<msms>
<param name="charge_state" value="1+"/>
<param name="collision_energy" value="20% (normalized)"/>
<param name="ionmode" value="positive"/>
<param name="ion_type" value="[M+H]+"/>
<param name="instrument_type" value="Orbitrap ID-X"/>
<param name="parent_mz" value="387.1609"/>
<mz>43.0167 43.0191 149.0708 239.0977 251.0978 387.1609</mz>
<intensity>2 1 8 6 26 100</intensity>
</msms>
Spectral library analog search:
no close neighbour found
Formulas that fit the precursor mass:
C14H25ClF2N4O4 (+1.0 ppm), C23H19FN4O (-1.7 ppm), C14H27FN2O7S (+3.4 ppm); 53 CHNOPSFCl formulas within 5 ppm
Provide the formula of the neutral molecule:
C23H19FN4O
Candidate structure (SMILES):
O=C(Cc1cccnc1)NCc1cn(-c2ccccc2)nc1-c1ccc(F)cc1
